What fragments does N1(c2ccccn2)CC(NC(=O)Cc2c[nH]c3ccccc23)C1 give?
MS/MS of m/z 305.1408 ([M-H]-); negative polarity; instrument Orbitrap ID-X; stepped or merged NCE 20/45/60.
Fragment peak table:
strong (>30%): 305.1406 [C18H17N4O-]
medium (5-30%): 41.9980 [CNO-] 93.0452 [C5H5N2-] 128.0499 [C9H6N-] 130.0655 [C9H8N-] 142.0655 [C10H8N-]
weak (<5%): 133.0765 [C8H9N2-] 199.0868 [C12H11N2O-]
